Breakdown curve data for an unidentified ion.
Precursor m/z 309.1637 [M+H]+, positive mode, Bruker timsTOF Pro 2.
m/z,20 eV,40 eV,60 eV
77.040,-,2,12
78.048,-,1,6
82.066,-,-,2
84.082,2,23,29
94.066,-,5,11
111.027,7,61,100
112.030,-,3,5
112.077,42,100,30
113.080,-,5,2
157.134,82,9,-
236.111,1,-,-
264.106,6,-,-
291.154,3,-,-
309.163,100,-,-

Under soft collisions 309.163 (C16H25N2O2S+) leads; under hard collisions 111.027 (C6H7S+) leads.
Question: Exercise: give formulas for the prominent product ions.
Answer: 157.134 C8H17N2O+, 112.077 C6H10NO+, 111.027 C6H7S+, 94.066 C6H8N+, 84.082 C5H10N+, 77.040 C6H5+
Question: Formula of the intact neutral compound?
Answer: C16H24N2O2S
Question: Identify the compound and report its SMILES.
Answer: Cc1ccc(CCC(=O)N2CCC(C(=O)N(C)C)CC2)s1
Question: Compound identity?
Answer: N,N-dimethyl-1-[3-(5-methylthiophen-2-yl)propanoyl]piperidine-4-carboxamide
